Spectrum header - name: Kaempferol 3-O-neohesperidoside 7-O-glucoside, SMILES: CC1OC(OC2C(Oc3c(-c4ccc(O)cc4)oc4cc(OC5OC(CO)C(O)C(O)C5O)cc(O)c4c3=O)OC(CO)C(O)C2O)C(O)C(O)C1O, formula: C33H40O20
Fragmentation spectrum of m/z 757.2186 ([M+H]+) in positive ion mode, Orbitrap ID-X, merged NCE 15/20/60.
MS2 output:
71.0489 → 5
85.0281 → 8
129.0543 → 6
147.0650 → 3
153.0179 → 3
287.0555 → 100
449.1081 → 66
611.1615 → 5
